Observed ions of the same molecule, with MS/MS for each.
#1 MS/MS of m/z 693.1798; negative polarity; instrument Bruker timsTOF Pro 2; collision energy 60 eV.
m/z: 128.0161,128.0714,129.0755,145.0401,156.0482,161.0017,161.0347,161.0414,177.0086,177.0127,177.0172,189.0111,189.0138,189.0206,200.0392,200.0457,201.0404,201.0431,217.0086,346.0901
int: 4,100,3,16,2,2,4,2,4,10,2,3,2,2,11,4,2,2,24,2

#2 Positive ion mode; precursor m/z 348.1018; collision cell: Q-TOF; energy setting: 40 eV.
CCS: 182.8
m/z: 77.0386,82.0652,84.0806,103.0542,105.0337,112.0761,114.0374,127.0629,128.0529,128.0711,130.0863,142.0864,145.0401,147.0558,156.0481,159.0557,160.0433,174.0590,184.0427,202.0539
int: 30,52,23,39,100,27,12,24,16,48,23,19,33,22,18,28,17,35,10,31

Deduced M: 347.0935 from 693.1798 as [2M-H]-, 347.0945 from 348.1018 as [M+H]+.
Question: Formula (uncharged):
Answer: C16H17N3O4S
Question: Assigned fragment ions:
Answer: from the [M+H]+ precursor, 174.0590 C7H12NO2S+, 145.0401 C8H5N2O+, 128.0711 C6H10NO2+, 105.0337 C7H5O+, 82.0652 C5H8N+
Question: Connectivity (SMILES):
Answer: O=C(O)C1CCN(C(=O)CSc2nnc(-c3ccccc3)o2)CC1
